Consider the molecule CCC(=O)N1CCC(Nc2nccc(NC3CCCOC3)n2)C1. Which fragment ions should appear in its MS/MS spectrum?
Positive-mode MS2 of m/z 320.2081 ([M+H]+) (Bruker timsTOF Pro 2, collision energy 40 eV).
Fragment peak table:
70.065|22 [C4H8N+]
111.067|21 [C4H7N4+]
135.067|21 [C6H7N4+]
163.098|43 [C8H11N4+]
171.092|53
180.125|53 [C8H14N5+]
195.125|34 [C9H15N4O+]
219.125|42 [C11H15N4O+]
236.151|45 [C11H18N5O+]
247.156|55 [C13H19N4O+]
264.182|92 [C13H22N5O+]
320.209|100 [C16H26N5O2+]
